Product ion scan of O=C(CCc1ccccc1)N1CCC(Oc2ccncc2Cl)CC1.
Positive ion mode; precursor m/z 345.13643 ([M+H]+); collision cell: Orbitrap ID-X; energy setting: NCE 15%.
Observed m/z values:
84.08021 (30.7)
130.00490 (31.5)
216.13827 (100.0)
262.06318 (2.7)
345.13708 (4.0)
